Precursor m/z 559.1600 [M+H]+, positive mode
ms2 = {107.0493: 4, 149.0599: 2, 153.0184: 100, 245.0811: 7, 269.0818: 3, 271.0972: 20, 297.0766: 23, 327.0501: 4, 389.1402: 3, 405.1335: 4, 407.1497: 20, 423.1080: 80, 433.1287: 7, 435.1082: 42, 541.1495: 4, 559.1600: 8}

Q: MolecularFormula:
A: C31H26O10
Q: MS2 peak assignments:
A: 435.1082 C24H19O8+, 423.1080 C23H19O8+, 153.0184 C7H5O4+
Q: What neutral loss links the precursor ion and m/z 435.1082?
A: C7H8O2
Q: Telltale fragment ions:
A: 107.0493 = hydroxybenzyl
Q: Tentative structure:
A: C1c2c(cc(O)c(C3C(=O)c4c(O)cc(O)cc4OC3c3ccc(OC)cc3)c2O)OC(c2ccc(O)cc2)C1O
Q: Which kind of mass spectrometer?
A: Orbitrap ID-X
Q: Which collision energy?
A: NCE 15
